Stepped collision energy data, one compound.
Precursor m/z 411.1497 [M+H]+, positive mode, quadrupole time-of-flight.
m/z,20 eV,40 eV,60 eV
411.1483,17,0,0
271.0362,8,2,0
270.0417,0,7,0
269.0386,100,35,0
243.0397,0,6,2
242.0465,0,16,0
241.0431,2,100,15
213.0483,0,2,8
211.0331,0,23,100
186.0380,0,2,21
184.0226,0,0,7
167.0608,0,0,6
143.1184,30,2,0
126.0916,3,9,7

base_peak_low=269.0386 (C14H9N2O2S+); base_peak_high=211.0331 (C12H7N2S+)
Question: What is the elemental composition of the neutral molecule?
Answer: C21H22N4O3S
Question: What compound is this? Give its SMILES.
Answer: O=C(COc1ncnc2scc(-c3ccccc3)c12)NCCCN1CCCC1=O
